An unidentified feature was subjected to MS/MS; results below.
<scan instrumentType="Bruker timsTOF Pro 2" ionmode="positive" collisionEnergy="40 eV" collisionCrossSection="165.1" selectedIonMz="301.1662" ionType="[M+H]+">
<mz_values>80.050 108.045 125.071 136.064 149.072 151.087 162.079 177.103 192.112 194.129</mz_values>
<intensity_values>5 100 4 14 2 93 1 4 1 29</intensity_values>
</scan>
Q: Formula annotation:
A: C16H20N4O2
Q: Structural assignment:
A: COc1ccc(N2CCN(C(=O)c3c[nH]cc3C)CC2)nc1
